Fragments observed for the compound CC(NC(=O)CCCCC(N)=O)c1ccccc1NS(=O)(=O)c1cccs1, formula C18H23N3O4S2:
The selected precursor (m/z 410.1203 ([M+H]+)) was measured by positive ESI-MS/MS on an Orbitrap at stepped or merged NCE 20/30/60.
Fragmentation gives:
{"peakList": [[202.0683,100.0],[187.0448,23.6],[168.0805,16.4,"C12H10N+"],[128.0704,15.3,"C6H10NO2+"],[186.0370,14.3],[169.0883,11.2],[100.0754,9.0,"C5H10NO+"],[119.0726,7.6,"C8H9N+"],[154.0648,6.9],[145.0970,5.7,"C6H13N2O2+"],[155.0725,4.7],[156.0805,3.8,"C11H10N+"],[118.0648,3.4,"C8H8N+"],[111.0438,3.3,"C6H7O2+"],[393.0933,3.3,"C18H21N2O4S2+"],[283.0571,2.7,"C12H15N2O2S2+"]]}
